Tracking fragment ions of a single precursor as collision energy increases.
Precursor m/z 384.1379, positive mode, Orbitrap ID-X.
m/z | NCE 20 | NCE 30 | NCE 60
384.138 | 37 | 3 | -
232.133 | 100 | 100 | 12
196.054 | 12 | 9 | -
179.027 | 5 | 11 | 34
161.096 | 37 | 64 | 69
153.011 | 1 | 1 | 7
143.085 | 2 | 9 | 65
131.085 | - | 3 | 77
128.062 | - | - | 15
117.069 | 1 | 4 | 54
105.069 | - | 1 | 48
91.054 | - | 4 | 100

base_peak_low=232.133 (C14H18NO2+); base_peak_high=91.054 (C7H7+)
{"adduct": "[M+H]+", "fragments": "232.133 C14H18NO2+; 196.054 C8H10N3OS+; 179.027 C8H7N2OS+; 161.096 C11H13O+; 143.085 C11H11+; 131.085 C10H11+; 128.062 C10H8+; 117.069 C9H9+", "formula": "C20H21N3O3S", "smiles": "O1CCC(C(=O)NCCn2cnc3ccsc3c2=O)(c2ccccc2)CC1"}
